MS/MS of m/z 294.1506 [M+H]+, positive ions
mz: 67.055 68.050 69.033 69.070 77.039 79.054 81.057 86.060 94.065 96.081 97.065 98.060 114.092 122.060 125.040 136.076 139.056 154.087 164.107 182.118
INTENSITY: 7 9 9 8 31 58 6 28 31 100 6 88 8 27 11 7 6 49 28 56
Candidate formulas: C16H20FNO3 (+2.1 ppm), C14H22F3NS (+2.8 ppm), C12H19N7S (+3.6 ppm), C11H23N3O4S (+8.2 ppm), C13H24FNO3S (-9.4 ppm); 18 CHNOPSFCl formulas within 10 ppm. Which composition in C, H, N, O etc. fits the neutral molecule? C16H20FNO3. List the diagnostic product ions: 77.039 = phenyl. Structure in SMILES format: O=C(CCCOc1ccccc1F)N1CC(O)C2(CC2)C1. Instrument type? Bruker timsTOF Pro 2. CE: 40 eV. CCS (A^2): 169.1.
